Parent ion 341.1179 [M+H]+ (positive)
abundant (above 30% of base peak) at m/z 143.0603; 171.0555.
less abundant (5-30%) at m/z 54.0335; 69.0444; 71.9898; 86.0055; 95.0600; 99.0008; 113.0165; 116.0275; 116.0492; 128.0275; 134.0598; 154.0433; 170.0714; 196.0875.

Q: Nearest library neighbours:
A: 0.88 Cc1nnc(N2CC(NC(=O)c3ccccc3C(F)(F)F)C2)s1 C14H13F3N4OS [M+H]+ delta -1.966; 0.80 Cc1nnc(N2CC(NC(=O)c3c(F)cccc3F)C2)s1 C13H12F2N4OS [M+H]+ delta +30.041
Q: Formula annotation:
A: C16H16N6OS
Q: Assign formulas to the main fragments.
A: 171.0555 C10H7N2O+; 170.0714 C10H8N3+; 154.0433 C6H8N3S+; 143.0603 C9H7N2+; 116.0492 C8H6N+
Q: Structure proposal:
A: c1ccnn1-c1cccc(C(=O)NC2CN(c3nnc(C)s3)C2)c1
Q: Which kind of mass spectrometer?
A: Orbitrap ID-X
Q: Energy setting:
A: NCE 60
